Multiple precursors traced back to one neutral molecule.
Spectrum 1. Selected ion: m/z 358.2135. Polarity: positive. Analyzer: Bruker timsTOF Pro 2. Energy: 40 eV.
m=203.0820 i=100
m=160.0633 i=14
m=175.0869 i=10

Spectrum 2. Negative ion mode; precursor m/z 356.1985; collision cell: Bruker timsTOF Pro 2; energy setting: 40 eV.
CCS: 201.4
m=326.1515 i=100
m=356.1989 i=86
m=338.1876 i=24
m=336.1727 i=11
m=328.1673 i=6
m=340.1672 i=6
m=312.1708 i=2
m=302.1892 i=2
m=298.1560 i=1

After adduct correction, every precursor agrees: 357.2062 from 358.2135 as [M+H]+; 357.2058 from 356.1985 as [M-H]-.
formula	C20H27N3O3
fragments	from the [M+H]+ precursor, 203.0820 C11H11N2O2+, 175.0869 C10H11N2O+, 160.0633 C9H8N2O+
smiles	CC1C(=O)Nc2cc(C(=O)N3CCC(C4CCCO4)CC3)ccc2N1C
